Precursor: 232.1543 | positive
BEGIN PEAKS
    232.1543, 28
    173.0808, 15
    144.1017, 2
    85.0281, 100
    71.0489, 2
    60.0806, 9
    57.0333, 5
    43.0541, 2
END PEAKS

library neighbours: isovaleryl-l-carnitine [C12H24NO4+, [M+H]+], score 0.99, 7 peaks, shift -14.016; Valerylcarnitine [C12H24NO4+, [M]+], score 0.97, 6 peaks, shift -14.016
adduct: [M]+
formula: C11H22NO4+
fragments: 173.0808 C8H13O4+, 85.0281 C4H5O2+, 60.0806 C3H10N+, 57.0333 C3H5O+
diagnostic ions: 85.0281 = acylcarnitine marker; 60.0806 = protonated trimethylamine
np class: Fatty acids; Fatty esters; Fatty acyl carnitines
smiles: CCCC(=O)OC(CC(=O)O)C[N+](C)(C)C
name: O-Butanoylcarnitine
instrument: Orbitrap ID-X, MSn scans merged into one pseudo-MS2
collision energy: stepped or merged NCE 20/30/40/60
